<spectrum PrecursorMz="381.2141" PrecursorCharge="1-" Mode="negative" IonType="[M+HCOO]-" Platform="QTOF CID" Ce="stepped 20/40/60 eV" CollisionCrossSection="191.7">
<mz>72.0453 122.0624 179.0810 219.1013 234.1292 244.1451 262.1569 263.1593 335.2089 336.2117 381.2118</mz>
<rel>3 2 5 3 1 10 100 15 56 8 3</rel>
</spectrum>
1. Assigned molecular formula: C17H28N4O3
2. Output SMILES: CNC(=O)CC1(O)CCCN(C(=O)c2cn(C)nc2C(C)(C)C)C1
